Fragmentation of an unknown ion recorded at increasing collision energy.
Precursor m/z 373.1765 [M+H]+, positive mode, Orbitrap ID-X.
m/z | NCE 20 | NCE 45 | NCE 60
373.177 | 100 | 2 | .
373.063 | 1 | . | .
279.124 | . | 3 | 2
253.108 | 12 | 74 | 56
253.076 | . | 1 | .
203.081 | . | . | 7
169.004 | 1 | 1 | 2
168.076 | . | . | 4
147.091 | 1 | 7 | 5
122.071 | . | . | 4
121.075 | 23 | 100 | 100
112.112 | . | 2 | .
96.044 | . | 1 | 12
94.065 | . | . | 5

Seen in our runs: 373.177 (C21H21N6O+) tops the low-energy scan, 121.075 (C7H9N2+) tops the high-energy scan.
Q: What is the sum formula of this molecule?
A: C21H20N6O
Q: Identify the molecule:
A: 1-{7-METHYL-2-PHENYL-[1,3]OXAZOLO[5,4-D]PYRIMIDIN-5-YL}-4-(PYRIDIN-2-YL)PIPERAZINE
Q: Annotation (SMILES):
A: Cc1nc(N2CCN(c3ccccn3)CC2)nc2oc(-c3ccccc3)nc12
